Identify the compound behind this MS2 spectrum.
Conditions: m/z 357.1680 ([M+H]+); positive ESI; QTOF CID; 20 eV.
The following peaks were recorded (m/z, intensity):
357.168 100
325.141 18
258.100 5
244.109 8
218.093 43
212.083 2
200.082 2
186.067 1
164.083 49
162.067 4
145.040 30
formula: C17H20N6O3
smiles: CCn1c(C2CC(OC)CN2C(=O)c2cn3ccccc3n2)n[nH]c1=O
